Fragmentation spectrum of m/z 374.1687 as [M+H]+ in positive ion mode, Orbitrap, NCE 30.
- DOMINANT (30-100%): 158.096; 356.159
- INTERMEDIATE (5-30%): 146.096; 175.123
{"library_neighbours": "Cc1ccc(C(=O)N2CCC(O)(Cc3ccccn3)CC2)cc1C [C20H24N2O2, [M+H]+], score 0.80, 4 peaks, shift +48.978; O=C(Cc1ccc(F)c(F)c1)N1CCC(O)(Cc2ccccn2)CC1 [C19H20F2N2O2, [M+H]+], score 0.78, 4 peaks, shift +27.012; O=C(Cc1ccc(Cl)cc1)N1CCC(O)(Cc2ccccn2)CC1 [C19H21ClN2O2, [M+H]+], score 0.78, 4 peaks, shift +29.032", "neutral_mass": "373.1613", "candidate_formulas": "C17H22F3N3O3 (+0.3 ppm), C13H29FN3O4PS (+3.7 ppm), C15H27F3NO4P (-4.2 ppm), C10H28ClN9S2 (+4.5 ppm); 40 CHNOPSFCl formulas within 5 ppm", "formula": "C17H22F3N3O3", "fragments": "356.159 C17H21F3N3O2+; 158.096 C11H12N+; 146.096 C10H12N+", "neutral_losses": "H2O (water) to 356.159", "smiles": "C1CN(C(=O)C(C)(C)NC(=O)C(F)(F)F)CCC1(O)Cc1ccccn1"}
